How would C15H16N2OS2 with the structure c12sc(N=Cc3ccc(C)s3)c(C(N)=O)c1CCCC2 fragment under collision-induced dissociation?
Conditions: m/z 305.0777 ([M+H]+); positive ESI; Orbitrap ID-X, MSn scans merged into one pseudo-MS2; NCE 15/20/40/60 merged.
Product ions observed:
288.0511 | 100%; 111.0262 | 14%; 232.0250 | 12%; 260.0562 | 10%; 218.0094 | 9%; 246.0043 | 7%; 260.0199 | 6%; 254.0635 | 5%; 305.0765 | 4%; 135.0262 | 3%; 91.0542 | 3%
